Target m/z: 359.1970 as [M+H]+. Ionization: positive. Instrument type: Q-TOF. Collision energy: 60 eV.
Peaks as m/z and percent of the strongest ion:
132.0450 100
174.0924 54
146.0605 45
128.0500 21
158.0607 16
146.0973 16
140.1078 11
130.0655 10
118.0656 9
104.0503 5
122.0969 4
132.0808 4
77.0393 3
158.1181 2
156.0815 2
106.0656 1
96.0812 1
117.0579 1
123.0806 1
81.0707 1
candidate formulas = C20H32ClFS (0.0 ppm), C11H28FN6O4P (+1.0 ppm), C20H26N2O4 (+1.3 ppm); 53 CHNOPSFCl formulas within 10 ppm
formula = C20H26N2O4
fragments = 174.0924 C11H12NO+; 158.0607 C10H8NO+; 146.0605 C9H8NO+; 132.0450 C8H6NO+; 128.0500 C9H6N+
smiles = O=C(O)CCC1CCCCN1C(=O)CCC1Cc2ccccc2NC1=O
